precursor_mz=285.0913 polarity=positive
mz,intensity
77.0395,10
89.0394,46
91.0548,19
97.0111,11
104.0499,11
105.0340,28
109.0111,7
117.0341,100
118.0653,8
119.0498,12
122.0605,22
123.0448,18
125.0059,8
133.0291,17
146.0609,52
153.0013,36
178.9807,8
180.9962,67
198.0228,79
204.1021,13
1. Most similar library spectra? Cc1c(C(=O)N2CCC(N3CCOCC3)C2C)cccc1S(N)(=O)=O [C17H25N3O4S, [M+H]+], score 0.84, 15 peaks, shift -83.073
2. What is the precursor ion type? [M+H]+
3. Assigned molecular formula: C12H16N2O4S
4. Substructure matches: amide, alcohol, sulfonamide, benzene ring
5. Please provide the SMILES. Cc1c(C(=O)N2CC(C)(O)C2)cccc1S(N)(=O)=O
6. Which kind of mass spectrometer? Bruker timsTOF Pro 2
7. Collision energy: 40 eV
